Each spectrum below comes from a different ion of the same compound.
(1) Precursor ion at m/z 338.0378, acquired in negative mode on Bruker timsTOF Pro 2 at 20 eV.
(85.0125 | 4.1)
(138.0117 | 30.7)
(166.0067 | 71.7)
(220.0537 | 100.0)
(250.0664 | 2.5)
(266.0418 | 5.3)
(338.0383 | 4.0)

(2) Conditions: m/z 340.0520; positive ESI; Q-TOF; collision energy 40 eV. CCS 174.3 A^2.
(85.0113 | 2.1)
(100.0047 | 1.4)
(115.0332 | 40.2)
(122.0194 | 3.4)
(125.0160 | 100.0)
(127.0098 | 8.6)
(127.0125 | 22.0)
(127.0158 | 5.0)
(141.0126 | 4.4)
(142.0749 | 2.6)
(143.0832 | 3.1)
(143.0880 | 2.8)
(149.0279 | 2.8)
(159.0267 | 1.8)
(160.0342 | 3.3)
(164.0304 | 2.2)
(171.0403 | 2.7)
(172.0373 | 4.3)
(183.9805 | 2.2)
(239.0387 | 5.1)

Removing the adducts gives 339.0451 from 338.0378 as [M-H]-; 339.0447 from 340.0520 as [M+H]+.
Formula	C14H14ClN3O3S
Fragments	from the [M-H]- precursor, 166.0067 C8H5ClNO-; 138.0117 C7H5ClN-
Smiles	CCc1nnsc1C(=O)N(CC(=O)O)Cc1ccc(Cl)cc1
